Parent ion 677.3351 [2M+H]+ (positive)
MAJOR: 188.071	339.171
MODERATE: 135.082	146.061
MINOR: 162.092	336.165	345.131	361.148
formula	C20H22N2O3
fragments	339.171 C20H23N2O3+; 188.071 C11H10NO2+; 146.061 C9H8NO+; 135.082 C9H11O+
smiles	COc1ccc(CCNC(=O)c2ccc3c(c2)CCN3C(C)=O)cc1
instrument	Bruker timsTOF Pro 2
collision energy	stepped 20/40/60 eV
ccs	252.8
